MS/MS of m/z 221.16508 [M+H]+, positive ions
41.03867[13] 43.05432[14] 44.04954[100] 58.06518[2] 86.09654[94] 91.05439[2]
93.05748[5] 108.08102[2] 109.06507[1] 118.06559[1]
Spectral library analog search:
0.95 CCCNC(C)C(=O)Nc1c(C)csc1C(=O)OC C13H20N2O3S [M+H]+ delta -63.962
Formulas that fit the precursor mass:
C13H20N2O (+1.1 ppm), C10H21FN2O2 (-4.1 ppm)
Empirical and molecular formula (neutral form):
C13H20N2O
Report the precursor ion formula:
C13H21N2O+
Which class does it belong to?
Organic acids and derivatives > Carboxylic acids and derivatives > Amino acids, peptides, and analogues
Predicted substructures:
amide; secondary amine; benzene ring
Give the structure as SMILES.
Cc1ccccc1NC(=O)C(C)NCCC
Known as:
prilocaine
Which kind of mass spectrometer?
Orbitrap ID-X
Collision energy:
60% (normalized)
